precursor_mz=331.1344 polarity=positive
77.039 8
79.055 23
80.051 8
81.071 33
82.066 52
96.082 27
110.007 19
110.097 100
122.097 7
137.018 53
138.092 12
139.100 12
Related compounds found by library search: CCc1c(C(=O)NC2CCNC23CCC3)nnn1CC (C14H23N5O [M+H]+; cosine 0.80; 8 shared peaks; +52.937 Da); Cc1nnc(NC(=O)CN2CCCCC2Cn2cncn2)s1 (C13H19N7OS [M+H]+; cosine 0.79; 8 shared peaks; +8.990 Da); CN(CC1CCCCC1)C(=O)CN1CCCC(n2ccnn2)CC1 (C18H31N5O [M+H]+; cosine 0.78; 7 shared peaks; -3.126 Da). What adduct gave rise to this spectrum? [M+H]+. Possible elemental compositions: C15H18N6OS (+2.6 ppm), C12H24F2N2O2S2 (+7.3 ppm), C12H24FO7P (+8.3 ppm); 62 CHNOPSFCl formulas within 10 ppm. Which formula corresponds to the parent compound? C15H18N6OS. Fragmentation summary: 137.018 C6H5N2S+; 110.097 C7H12N+; 82.066 C5H8N+. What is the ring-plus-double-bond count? 10. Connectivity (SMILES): C1CCC(Cn2cncn2)N(CC(=O)Nc2sccc2C#N)C1. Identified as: N-(3-cyanothiophen-2-yl)-2-{2-[(1H-1,2,4-triazol-1-yl)methyl]piperidin-1-yl}acetamide. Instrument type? Bruker timsTOF Pro 2. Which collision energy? 60 eV. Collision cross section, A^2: 174.6.
